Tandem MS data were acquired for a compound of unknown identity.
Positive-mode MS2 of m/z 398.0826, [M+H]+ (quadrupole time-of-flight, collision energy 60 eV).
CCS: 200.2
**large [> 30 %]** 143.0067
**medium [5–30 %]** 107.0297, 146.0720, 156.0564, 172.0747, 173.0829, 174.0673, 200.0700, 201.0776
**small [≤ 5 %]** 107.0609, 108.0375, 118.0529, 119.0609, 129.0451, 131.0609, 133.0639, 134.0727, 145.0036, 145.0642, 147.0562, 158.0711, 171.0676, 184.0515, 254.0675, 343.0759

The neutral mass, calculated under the [M+H]+ assumption, is 398.0826 - 1.0073 = 397.0753 Da.
Elemental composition C19H13ClFN5O2 (+2.9 ppm, RDBE 15), picked from 187 formulas within 10 ppm.
MS2 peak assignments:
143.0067 C7H5ClF+, loss of C12H9N5O2
107.0297 C7H4F+, loss of C12H10ClN5O2
With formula C19H13ClFN5O2, the structure that explains the spectrum is O=C(Cc1c(F)cccc1Cl)Nc1ccc(-n2ncc3c(=O)[nH]cnc32)cc1.
